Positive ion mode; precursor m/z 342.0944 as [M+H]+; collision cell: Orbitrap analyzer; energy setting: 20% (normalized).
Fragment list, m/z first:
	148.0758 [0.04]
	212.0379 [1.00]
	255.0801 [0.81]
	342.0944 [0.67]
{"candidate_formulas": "C12H13F2N7OS (+0.3 ppm), C14H19N3O3S2 (+1.0 ppm), C12H21FNO5PS (+2.7 ppm), C10H20Cl2F3N3O2 (-3.9 ppm), C13H24ClNO3S2 (-4.4 ppm); 41 CHNOPSFCl formulas within 5 ppm", "formula": "C14H19N3O3S2", "precursor_ion": "C14H20N3O3S2+", "fragments": "255.0801 C11H15N2O3S+, 212.0379 C9H10NO3S+, 148.0758 C9H10NO+", "smiles": "CN(C)S(=O)(=O)c1ccc(C(=O)N2CCN=C2SCC)cc1"}
